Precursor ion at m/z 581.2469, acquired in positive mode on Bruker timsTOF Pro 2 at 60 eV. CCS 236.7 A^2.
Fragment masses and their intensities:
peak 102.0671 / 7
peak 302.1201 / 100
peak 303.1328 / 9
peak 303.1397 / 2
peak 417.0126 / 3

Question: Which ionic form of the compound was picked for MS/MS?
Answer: [2M+Na]+
Question: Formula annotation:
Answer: C15H21NO2S
Question: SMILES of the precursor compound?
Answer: O=C(N1CCC(O)C1)C1(c2cccs2)CCCCC1
Question: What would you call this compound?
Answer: (3S)-1-[1-(thiophen-2-yl)cyclohexanecarbonyl]pyrrolidin-3-ol
